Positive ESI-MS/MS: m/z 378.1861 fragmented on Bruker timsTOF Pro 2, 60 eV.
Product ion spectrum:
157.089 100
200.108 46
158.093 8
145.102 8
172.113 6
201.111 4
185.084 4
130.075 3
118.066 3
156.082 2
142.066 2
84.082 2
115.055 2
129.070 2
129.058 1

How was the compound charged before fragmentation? [M+H]+. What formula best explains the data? C19H27N3O3S. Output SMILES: CC(C)(C)c1ccc2cc(C(=O)NC3CCCN(S(C)(=O)=O)C3)[nH]c2c1.
